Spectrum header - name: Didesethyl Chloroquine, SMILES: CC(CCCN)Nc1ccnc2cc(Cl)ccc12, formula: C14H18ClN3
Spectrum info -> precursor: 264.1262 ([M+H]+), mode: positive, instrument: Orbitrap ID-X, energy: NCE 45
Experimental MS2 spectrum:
41.0384 2
69.0696 18
86.0961 23
179.0371 100
191.0371 3
247.1003 6
